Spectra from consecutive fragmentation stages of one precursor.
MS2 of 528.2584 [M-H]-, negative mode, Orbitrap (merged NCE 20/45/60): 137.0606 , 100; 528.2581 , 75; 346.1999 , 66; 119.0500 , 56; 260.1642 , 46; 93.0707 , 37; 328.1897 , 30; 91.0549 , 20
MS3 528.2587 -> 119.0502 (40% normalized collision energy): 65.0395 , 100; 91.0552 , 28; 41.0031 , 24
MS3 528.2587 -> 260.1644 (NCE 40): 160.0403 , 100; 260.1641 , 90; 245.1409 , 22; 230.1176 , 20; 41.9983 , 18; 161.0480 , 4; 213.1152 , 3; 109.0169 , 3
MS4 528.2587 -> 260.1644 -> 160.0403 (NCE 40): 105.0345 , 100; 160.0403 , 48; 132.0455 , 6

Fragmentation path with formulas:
C29H38NO8- -(C21H31NO7)-> C8H7O-
C29H38NO8- -(C13H16O6)-> C16H22NO2- -(C7H16)-> C9H6NO2-
Q: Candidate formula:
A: C29H39NO8
Q: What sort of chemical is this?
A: Amino acids, peptides, and analogues
Q: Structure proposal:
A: CC=CC=CC=CC(=O)OC1C(OC)C2=C(C(=O)N(C(CCC(=O)O)C(=O)O)C2)C2(C)CCCC(C)(C)C12
